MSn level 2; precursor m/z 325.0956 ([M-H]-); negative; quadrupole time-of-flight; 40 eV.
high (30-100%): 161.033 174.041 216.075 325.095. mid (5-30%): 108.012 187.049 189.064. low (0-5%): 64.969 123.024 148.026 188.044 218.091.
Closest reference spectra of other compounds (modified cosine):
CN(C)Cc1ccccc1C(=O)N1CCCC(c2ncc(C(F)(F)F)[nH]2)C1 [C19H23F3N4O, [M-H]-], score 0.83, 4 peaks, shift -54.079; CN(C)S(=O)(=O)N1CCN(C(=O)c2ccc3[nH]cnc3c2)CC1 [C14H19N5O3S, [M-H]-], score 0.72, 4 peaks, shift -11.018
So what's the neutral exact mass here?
326.1024
What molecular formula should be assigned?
C11H17F3N4O2S
Proposed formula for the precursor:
C11H16F3N4O2S-
Peak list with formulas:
216.075 C9H9F3N3-, 189.064 C8H8F3N2-, 187.049 C8H6F3N2-, 161.033 C6H4F3N2-, 108.012 C2H6NO2S-
Molecular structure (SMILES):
CN(C)S(=O)(=O)N1CCC(c2nc(C(F)(F)F)c[nH]2)CC1
Best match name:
N,N-dimethyl-4-[4-(trifluoromethyl)-1H-imidazol-2-yl]piperidine-1-sulfonamide
